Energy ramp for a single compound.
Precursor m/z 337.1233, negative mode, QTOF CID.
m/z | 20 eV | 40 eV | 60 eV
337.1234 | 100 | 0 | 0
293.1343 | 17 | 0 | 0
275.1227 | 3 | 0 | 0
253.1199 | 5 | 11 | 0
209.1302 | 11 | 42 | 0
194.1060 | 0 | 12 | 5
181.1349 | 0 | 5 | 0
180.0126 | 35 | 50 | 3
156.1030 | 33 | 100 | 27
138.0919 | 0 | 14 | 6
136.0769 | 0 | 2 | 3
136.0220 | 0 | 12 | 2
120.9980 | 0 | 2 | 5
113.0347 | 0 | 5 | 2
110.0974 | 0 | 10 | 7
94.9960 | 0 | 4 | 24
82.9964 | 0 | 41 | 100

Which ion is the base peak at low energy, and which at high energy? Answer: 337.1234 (C16H21N2O4S-) and 82.9964 (C4H3S-), respectively.
ADDUCT	[M-H]-
FORMULA	C16H22N2O4S
SMILES	CC(NC(=O)c1cccs1)C(=O)N1CCCCC1CCC(=O)O
